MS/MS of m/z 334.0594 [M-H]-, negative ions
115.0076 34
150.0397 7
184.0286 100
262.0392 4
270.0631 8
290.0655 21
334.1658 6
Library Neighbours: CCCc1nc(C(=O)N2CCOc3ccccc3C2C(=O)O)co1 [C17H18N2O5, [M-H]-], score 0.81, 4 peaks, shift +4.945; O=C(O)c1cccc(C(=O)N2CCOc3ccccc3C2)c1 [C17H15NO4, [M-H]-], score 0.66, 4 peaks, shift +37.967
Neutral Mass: 335.0673
Formula: C15H14ClN3O4
Precursor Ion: C15H13ClN3O4-
Rdbe: 10
Smiles: Cn1ncc(Cl)c1C(=O)N1CCOc2ccccc2C1C(=O)O
Name: 4-(4-chloro-1-methyl-1H-pyrazole-5-carbonyl)-2,3,4,5-tetrahydro-1,4-benzoxazepine-5-carboxylic acid
Instrument: Bruker timsTOF Pro 2
Collision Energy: 20 eV
Ccs: 248.7
